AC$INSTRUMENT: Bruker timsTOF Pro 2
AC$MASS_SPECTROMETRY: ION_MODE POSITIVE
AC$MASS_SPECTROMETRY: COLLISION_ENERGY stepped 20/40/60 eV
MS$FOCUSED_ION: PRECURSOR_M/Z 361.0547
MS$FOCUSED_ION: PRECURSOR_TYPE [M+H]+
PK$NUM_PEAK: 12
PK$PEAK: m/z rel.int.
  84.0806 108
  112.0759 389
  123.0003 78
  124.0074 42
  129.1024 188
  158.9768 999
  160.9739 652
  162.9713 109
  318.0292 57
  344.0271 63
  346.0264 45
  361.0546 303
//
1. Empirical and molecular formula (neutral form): C15H18Cl2N2O2S
2. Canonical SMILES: c1cc(CSCC(=O)N2CCC(C(N)=O)CC2)cc(Cl)c1Cl
